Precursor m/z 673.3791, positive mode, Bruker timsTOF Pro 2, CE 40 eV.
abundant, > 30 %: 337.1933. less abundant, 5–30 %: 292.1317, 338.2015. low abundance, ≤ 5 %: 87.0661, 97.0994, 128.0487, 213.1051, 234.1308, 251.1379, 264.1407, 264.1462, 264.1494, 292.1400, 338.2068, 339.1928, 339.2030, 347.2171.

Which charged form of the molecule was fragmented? [2M+H]+. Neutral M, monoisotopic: 336.1849. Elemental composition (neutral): C18H25FN2O3. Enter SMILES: C1(C)CCCC(C(=O)Nc2ccc(OCC(=O)N(C)C)cc2F)C1.
